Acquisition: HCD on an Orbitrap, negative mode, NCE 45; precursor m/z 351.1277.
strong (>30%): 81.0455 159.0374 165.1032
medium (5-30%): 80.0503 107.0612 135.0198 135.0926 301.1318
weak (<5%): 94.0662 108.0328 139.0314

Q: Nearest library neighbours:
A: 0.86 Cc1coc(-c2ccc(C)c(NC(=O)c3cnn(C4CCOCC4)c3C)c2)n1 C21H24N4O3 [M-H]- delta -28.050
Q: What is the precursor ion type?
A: [M-H]-
Q: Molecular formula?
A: C16H18F2N4O3
Q: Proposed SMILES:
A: Cc1c(C(=O)Nc2ccc(OC(F)F)nc2)cnn1C1CCOCC1
Q: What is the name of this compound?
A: N-[6-(difluoromethoxy)pyridin-3-yl]-5-methyl-1-(oxan-4-yl)-1H-pyrazole-4-carboxamide
